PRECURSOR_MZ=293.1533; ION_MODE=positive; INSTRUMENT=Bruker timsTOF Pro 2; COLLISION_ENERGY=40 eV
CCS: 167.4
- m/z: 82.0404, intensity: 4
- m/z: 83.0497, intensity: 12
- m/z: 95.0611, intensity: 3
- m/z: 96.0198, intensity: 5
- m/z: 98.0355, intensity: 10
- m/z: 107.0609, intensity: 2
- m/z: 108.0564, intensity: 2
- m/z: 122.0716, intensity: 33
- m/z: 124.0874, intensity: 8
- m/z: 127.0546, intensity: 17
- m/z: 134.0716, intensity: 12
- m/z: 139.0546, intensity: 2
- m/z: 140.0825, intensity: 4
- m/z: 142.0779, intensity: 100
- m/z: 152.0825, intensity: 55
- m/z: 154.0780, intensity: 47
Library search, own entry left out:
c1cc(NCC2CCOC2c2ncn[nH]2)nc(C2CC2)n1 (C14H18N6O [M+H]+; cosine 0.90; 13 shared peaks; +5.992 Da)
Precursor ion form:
[M+H]+
Formula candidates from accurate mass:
C20H20O2 (-1.0 ppm), C7H19F3N6O3 (-3.6 ppm), C13H17FN6O (+4.2 ppm), C13H25O5P (+7.1 ppm); 24 CHNOPSFCl formulas within 10 ppm
Which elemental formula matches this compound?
C13H17FN6O
List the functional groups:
pyrimidine, aryl fluoride
Structure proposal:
CCc1ncnc(NCC2CCOC2c2ncn[nH]2)c1F
Structure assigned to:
6-ethyl-5-fluoro-N-{[(2S,3S)-2-(1H-1,2,4-triazol-5-yl)oxolan-3-yl]methyl}pyrimidin-4-amine
